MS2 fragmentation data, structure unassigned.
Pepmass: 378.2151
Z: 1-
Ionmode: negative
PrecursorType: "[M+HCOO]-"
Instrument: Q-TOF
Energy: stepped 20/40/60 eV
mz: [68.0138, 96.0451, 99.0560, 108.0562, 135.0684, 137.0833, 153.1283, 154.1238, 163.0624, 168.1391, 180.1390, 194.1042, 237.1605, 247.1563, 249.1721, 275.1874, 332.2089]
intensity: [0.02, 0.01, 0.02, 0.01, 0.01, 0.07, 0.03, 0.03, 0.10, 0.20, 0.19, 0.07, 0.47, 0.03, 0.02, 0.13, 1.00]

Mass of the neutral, [M+HCOO]- basis: 378.2151 - 44.9982 = 333.2169 Da
12 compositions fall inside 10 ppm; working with C17H27N5O2 (+1.3 ppm; RDBE 7).
Explaining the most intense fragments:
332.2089 C17H26N5O2-, loss of formic acid from the adduct (CH2O2)
275.1874 C15H23N4O-, loss of C3H5NO3
237.1605 C13H21N2O2-, loss of C5H7N3O2
194.1042 C8H12N5O-, loss of C10H16O3
180.1390 C11H18NO-, loss of C7H10N4O3
168.1391 C10H18NO-, loss of C8H10N4O3
163.0624 C7H7N4O-, loss of C11H21NO3
Result: 7-(3-tert-butylcyclobutanecarbonyl)-N,3-dimethyl-5H,6H,7H,8H-[1,2,4]triazolo[4,3-a]pyrazine-6-carboxamide | C17H27N5O2 | CNC(=O)C1Cn2c(C)nnc2CN1C(=O)C1CC(C(C)(C)C)C1
